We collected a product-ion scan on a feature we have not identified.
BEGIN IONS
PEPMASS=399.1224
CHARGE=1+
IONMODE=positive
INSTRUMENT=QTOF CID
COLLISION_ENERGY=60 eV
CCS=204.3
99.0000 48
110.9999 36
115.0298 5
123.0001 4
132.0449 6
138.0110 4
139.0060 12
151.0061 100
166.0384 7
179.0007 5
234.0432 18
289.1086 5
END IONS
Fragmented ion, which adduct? [M+H]+. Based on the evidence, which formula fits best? C20H19ClN4O3. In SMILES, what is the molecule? CCc1nc(C(=O)Nc2cccc(CC(=O)OC)c2)nn1-c1ccccc1Cl.
